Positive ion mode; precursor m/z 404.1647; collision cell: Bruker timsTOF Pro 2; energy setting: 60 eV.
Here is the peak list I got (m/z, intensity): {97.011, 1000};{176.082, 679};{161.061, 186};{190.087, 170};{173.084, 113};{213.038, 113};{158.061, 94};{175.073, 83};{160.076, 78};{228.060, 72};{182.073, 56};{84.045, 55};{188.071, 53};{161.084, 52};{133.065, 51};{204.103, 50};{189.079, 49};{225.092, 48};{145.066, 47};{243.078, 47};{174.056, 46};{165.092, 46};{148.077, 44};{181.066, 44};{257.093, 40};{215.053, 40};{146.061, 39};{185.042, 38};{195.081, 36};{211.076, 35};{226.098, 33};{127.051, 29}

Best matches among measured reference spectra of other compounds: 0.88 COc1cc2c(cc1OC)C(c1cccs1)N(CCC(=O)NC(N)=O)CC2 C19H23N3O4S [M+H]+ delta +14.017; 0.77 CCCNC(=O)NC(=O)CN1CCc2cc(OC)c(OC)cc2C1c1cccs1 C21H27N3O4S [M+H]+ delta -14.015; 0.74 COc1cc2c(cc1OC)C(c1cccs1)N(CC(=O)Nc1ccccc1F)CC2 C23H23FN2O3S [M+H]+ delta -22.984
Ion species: [M+H]+
Neutral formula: C20H25N3O4S
Calc. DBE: 10
Connectivity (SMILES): CNC(=O)NC(=O)CCN1CCc2cc(OC)c(OC)cc2C1c1cccs1
Exam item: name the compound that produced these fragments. 1-{3-[6,7-dimethoxy-1-(thiophen-2-yl)-1,2,3,4-tetrahydroisoquinolin-2-yl]propanoyl}-3-methylurea
